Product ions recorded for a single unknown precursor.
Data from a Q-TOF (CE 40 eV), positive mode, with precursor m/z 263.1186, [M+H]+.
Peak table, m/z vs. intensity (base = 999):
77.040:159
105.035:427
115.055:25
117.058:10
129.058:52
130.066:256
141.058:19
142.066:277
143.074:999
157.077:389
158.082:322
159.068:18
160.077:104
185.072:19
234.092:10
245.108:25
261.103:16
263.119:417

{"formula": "C17H14N2O", "groups": "amide, benzene ring, pyridine", "smiles": "O=C(NCc1ccc2ncccc2c1)c1ccccc1", "name": "N-[(quinolin-6-yl)methyl]benzamide"}
